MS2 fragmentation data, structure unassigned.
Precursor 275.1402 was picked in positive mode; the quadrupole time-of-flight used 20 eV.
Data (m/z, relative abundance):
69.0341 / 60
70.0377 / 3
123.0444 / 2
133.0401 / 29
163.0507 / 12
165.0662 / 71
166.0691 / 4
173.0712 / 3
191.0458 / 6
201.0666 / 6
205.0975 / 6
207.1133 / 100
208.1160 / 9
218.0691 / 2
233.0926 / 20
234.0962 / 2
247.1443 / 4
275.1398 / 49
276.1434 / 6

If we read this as [M+H]+, the neutral should be 275.1402 - 1.0073 = 274.1329 Da.
Exam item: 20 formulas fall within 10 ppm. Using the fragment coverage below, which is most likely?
C15H18N2O3 +4.3 ppm, 75%
C10H19ClN6O +7.4 ppm, 35%
C9H19N6O2P +8.1 ppm, 54%
C8H15FN8O2 +9.9 ppm, 54%
Final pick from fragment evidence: C15H18N2O3, at +4.3 ppm, RDBE 8.
Main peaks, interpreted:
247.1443 C14H19N2O2+, loss of carbon monoxide (CO)
233.0926 C12H13N2O3+, loss of propene (C3H6)
207.1133 C11H15N2O2+, loss of C4H4O
205.0975 C11H13N2O2+, loss of C4H6O
201.0666 C11H9N2O2+, loss of C4H10O
191.0458 C9H7N2O3+, loss of C6H12
173.0712 C10H9N2O+, loss of C5H10O2
165.0662 C8H9N2O2+, loss of C7H10O
163.0507 C8H7N2O2+, loss of C7H12O
Output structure COc1cc(-c2noc(C3CC3)n2)ccc1OC(C)C, formula C15H18N2O3.
